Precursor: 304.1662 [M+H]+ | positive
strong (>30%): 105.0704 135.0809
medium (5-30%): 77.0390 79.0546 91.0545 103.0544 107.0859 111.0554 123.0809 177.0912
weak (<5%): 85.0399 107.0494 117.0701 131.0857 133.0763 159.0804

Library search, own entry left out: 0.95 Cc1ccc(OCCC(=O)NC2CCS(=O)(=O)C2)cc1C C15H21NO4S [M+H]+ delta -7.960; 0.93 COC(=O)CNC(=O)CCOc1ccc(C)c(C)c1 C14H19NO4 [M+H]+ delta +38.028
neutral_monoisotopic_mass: 303.1583
Give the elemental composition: C16H21N3O3
Main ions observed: 177.0912 C11H13O2+, 135.0809 C9H11O+, 123.0809 C8H11O+, 107.0859 C8H11+, 105.0704 C8H9+
Rings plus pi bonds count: 8
What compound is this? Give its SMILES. Cc1noc(C(C)NC(=O)CCOc2ccc(C)c(C)c2)n1
Instrument: Bruker timsTOF Pro 2
Energy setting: 40 eV
CCS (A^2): 171.0
